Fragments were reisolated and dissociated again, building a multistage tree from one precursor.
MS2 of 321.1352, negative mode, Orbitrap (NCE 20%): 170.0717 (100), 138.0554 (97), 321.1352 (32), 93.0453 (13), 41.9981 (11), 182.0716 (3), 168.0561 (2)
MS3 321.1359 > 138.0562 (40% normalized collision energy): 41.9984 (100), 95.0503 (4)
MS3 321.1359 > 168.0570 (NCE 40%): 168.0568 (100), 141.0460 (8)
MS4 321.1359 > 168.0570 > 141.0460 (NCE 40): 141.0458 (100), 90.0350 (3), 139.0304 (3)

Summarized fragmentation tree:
C18H17N4O2- -(C11H9N3)-> C7H8NO2-
C18H17N4O2- -(C8H11NO2)-> C10H6N3- -(CHN)-> C9H5N2-
{"adduct": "[M-H]-", "formula": "C18H18N4O2", "smiles": "Cc1cc(C(=O)N2CCc3[nH]cnc3C2c2cccnc2)oc1C"}
